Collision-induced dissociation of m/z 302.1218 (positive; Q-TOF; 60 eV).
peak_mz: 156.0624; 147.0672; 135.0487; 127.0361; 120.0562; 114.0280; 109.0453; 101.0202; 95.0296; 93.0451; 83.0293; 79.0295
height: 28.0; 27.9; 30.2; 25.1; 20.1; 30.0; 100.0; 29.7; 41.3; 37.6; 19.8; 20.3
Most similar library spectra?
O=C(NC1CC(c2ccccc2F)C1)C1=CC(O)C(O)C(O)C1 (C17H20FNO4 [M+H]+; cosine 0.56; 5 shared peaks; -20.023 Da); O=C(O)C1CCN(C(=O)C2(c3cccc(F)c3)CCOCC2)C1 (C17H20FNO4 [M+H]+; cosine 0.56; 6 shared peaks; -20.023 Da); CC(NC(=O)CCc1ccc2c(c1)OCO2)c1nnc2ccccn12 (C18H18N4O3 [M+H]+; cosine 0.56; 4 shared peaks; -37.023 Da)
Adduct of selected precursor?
[M+H]+
Neutral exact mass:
301.1139
Candidate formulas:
C15H13F2N5 (+2.1 ppm), C13H19NO7 (-5.4 ppm), C12H19F4NOS (+7.2 ppm), C10H16FN7OS (+8.0 ppm), C14H15N5O3 (-9.8 ppm); 35 CHNOPSFCl formulas within 10 ppm
What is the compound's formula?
C15H13F2N5
Note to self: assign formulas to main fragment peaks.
114.0280 C6H4F2+; 109.0453 C7H6F+; 95.0296 C6H4F+
Which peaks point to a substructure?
109.0453 = fluorobenzyl
Double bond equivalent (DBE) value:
11
Give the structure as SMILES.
N#Cc1nccnc1N1CCN(c2cc(F)ccc2F)CC1
